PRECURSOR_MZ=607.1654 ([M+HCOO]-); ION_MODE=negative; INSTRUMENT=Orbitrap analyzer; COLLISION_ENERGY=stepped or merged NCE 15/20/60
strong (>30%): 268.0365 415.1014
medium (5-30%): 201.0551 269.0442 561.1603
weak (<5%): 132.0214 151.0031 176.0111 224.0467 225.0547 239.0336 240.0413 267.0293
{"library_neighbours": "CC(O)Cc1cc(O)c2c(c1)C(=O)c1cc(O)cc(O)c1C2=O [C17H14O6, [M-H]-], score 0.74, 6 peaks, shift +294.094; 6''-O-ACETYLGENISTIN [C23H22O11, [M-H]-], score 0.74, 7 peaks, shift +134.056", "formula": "C27H30O13", "fragments": "561.1603 C27H29O13-, 415.1014 C21H19O9-, 269.0442 C15H9O5-, 268.0365 C15H8O5-, 267.0293 C15H7O5-, 224.0467 C14H8O3-, 201.0551 C12H9O3-, 176.0111 C9H4O4-", "diagnostic_ions": "151.0031 = flavonoid A-ring RDA ion (1,3A-)", "class": "Phenylpropanoids and polyketides > Isoflavonoids > Isoflavonoid O-glycosides", "smiles": "CC1OC(Oc2ccc(-c3coc4cc(OC5OC(C)C(O)C(O)C5O)cc(O)c4c3=O)cc2)C(O)C(O)C1O"}
